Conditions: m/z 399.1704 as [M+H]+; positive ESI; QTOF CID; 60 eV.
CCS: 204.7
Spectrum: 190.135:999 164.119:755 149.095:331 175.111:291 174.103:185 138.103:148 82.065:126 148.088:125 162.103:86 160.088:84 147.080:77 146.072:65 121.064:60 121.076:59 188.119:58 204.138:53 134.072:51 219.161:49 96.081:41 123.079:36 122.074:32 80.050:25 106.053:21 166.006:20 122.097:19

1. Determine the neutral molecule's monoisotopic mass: 398.1622
2. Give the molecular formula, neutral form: C20H23ClN6O
3. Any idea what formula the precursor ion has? C20H24ClN6O+
4. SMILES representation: CC(C)c1ccnc(N2CCN(Cc3nc4ccc(Cl)cc4c(=O)[nH]3)CC2)n1
